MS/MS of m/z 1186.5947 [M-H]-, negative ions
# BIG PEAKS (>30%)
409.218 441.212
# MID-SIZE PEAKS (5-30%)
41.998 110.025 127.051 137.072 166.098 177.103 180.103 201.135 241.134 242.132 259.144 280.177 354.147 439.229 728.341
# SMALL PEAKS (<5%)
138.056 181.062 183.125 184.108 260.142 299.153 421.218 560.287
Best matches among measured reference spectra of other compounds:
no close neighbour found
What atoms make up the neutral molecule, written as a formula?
C54H85N13O15S
Identify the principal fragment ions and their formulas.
138.056 C7H8NO2-, 137.072 C7H9N2O-, 127.051 C5H7N2O2-, 110.025 C5H4NO2-, 41.998 CNO-
Key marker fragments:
41.998 = cyanate
State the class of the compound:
Hybrid peptides
Substructures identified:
carboxylic acid, amide, lactam, alcohol, primary amine, thioether, benzene ring
Best-matching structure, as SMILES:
CCC(C)C(NC(=O)C(Cc1ccccc1)NC(=O)C(C)NC(=O)C(CC(=O)O)NC(=O)C(CCCCN)NC(=O)C(CO)NC(=O)C1CCCN1C(=O)C1CCC(=O)N1)C(=O)NCC(=O)NC(CC(C)C)C(=O)NC(CCSC)C(N)=O
What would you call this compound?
Eledoisin
MS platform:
Orbitrap ID-X, MSn scans merged into one pseudo-MS2
CE:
stepped or merged NCE 20/30/40/60
